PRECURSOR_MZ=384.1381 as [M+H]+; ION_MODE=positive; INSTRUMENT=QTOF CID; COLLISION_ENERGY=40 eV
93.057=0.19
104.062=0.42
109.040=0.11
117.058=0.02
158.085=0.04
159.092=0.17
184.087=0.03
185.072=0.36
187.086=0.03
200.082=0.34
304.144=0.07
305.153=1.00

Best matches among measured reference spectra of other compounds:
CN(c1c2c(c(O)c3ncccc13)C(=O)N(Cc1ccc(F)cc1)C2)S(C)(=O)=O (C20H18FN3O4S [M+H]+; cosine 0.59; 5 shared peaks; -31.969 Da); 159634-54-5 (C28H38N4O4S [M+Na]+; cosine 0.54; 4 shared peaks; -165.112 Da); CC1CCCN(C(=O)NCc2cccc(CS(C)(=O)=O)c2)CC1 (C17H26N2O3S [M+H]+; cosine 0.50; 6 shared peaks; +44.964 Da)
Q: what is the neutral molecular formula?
C20H21N3O3S
How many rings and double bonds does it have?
12
Moieties:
amide, sulfone, benzene ring, pyrazole
Assigned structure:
Cc1cc(C(=O)NCc2ccc(CS(C)(=O)=O)cc2)nn1-c1ccccc1
Exam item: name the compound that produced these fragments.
N-{[4-(methanesulfonylmethyl)phenyl]methyl}-5-methyl-1-phenyl-1H-pyrazole-3-carboxamide
